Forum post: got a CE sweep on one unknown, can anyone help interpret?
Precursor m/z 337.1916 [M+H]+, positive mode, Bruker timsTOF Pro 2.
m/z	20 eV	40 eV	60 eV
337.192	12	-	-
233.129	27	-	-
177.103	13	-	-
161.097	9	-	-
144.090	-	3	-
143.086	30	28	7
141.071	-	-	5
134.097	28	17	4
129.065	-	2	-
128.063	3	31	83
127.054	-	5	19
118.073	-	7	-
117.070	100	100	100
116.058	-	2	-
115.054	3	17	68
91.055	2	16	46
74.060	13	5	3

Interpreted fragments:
233.129 C13H17N2O2+, 177.103 C10H13N2O+, 143.086 C11H11+, 134.097 C9H12N+, 128.063 C10H8+, 127.054 C10H7+, 117.070 C9H9+, 115.054 C9H7+
Formula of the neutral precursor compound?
C21H24N2O2
Proposed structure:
O=C(NC1CCOC(c2ccccc2)C1)NC1CC1c1ccccc1
